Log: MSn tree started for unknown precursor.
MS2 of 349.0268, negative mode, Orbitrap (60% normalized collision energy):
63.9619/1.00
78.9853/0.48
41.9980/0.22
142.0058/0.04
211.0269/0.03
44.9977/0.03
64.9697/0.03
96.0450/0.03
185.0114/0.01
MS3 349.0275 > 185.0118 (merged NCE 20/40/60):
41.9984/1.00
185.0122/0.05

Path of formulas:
C12H14ClN2O6S- -(C5H8O4S)-> C7H6ClN2O2-
{"adduct": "[M+HCOO]-", "formula": "C11H13ClN2O4S", "smiles": "COc1ncc(C(=O)NC2CCS(=O)(=O)C2)cc1Cl"}
